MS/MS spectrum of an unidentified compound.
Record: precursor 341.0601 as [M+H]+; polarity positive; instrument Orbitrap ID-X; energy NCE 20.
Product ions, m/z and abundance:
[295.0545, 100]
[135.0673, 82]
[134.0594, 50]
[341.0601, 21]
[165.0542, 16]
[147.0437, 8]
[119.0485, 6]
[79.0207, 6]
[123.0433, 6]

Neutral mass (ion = [M+H]+): 341.0601 - 1.0073 = 340.0528 Da.
Of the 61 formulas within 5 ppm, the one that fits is C14H13FN2O5S (-0.3 ppm, RDBE 9).
My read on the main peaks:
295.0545 C13H12FN2O3S+, loss of formic acid (or H2O + CO) (CH2O2)
165.0542 C9H9O3+, loss of C5H5FN2O2S
147.0437 C9H7O2+, loss of C5H7FN2O3S
135.0673 C8H9NO+, loss of C6H5FNO4S
134.0594 C8H8NO+, loss of C6H6FNO4S
Fragment-to-structure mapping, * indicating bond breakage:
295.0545 *C(Cc1ccc(O)cc1)NS(=O)(=O)c1cncc(F)c1
165.0542 *C(Cc1ccc(O)cc1)C(=O)O
135.0673 *NC(*)Cc1ccc(O)cc1
134.0594 *NC(*)Cc1ccc(O)cc1
ID: O=C(O)C(Cc1ccc(O)cc1)NS(=O)(=O)c1cncc(F)c1  FORMULA: C14H13FN2O5S
